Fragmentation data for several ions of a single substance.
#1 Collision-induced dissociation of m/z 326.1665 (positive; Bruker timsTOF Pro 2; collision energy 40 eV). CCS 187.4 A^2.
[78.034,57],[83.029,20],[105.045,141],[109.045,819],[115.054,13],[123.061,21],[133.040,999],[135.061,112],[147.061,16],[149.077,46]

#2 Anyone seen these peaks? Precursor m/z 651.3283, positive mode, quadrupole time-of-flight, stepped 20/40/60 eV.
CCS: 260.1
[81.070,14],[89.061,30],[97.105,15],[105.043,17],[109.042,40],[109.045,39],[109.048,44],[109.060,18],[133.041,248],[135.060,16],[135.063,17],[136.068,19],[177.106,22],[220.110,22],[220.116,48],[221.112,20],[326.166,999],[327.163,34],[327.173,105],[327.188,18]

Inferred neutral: 325.1592 from 326.1665 as [M+H]+; 325.1605 from 651.3283 as [2M+H]+
Provide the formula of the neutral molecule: C19H20FN3O
Fragmentation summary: from the [2M+H]+ precursor, 326.166 C19H21FN3O+, 109.045 C7H6F+
What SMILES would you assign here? C1CN(C(=O)c2cc(C#N)cn2C)CCC1Cc1ccc(F)cc1
Proper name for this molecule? 5-{4-[(4-fluorophenyl)methyl]piperidine-1-carbonyl}-1-methyl-1H-pyrrole-3-carbonitrile
